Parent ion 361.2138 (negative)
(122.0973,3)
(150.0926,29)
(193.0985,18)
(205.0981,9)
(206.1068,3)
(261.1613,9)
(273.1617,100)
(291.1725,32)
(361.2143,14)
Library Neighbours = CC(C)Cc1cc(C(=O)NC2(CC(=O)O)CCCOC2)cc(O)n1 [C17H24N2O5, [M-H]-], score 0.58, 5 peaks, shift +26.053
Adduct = [M-H]-
Neutral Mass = 362.2206
Formula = C20H30N2O4
Precursor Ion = C20H29N2O4-
Fragments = 291.1725 C16H23N2O3-; 273.1617 C16H21N2O2-; 150.0926 C9H12NO-
Smiles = CC(C)Cc1cc(C(=O)N2CCCC2C2COCCC2(C)O)cc(O)n1
Instrument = Bruker timsTOF Pro 2
Collision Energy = 40 eV
Ccs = 196.7
